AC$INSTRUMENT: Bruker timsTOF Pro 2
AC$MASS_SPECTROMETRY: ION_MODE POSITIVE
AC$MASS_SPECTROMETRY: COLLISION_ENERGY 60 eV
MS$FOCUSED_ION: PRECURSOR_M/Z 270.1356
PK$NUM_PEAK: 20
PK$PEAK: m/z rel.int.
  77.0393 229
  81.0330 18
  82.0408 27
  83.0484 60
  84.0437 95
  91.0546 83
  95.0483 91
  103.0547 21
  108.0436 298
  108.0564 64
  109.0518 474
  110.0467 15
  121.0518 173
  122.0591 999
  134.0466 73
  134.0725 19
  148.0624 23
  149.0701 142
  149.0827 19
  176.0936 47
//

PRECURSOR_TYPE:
[M+H]+
Neutral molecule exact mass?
269.1277
Looking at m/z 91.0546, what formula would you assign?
C7H7+
Neutral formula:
C14H15N5O
Ring/double-bond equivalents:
10
Translate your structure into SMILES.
Cc1cc(NCCOc2ccccc2)n2ncnc2n1
